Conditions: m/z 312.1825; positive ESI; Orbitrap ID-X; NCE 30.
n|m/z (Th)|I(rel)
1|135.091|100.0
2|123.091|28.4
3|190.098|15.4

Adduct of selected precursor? [M+H]+
From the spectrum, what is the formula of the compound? C17H21N5O
Structure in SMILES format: CN(C)c1ncccc1CNC(=O)c1ncnc2c1CCCC2
